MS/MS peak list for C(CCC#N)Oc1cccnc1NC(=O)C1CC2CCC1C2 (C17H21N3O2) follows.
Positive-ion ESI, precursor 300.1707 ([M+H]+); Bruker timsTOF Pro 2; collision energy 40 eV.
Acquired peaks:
strong (>30%): 178.098 95.086
medium (5-30%): 111.056 110.048
weak (<5%): 300.172
Ion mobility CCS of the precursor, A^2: 172.2
